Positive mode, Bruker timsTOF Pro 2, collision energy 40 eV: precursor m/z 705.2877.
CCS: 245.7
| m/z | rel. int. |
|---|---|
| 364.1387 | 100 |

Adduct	[2M+Na]+
Formula	C17H19N5O3
Precursor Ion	C34H38N10NaO6+
Fragments	364.1387 C17H19N5NaO3+
